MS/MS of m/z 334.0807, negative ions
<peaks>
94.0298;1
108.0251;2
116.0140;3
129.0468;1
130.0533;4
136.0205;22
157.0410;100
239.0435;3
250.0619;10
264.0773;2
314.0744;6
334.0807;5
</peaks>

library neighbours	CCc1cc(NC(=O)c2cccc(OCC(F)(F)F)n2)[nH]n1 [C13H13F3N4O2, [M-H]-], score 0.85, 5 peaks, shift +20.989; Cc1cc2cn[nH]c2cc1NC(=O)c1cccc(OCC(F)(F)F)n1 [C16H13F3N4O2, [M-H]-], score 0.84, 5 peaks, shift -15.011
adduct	[M-H]-
neutral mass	335.0882
formula	C16H12F3N3O2
fragments	250.0619 C14H8N3O2-, 157.0410 C9H5N2O-, 136.0205 C7H3FNO-
groups	amide; benzene ring; pyridine; indole; trifluoromethyl
smiles	O=C(Nc1ccc2[nH]ccc2c1)c1cccc(OCC(F)(F)F)n1
name	N-(1H-indol-5-yl)-6-(2,2,2-trifluoroethoxy)pyridine-2-carboxamide
instrument	Bruker timsTOF Pro 2
collision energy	40 eV
ccs	180.8
